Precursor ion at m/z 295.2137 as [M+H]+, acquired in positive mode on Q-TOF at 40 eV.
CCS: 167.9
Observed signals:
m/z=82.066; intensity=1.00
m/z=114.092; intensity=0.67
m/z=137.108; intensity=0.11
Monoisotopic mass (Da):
294.2056
Determine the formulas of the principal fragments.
137.108 C8H13N2+, 114.092 C6H12NO+, 82.066 C5H8N+
Molecular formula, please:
C15H26N4O2
Calc. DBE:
5
Which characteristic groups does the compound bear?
amide, methoxy, tertiary amine, pyrrolidine, pyrazole
Identify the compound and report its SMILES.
COC1CC(C(=O)NCCc2c(C)nn(C)c2C)N(C)C1
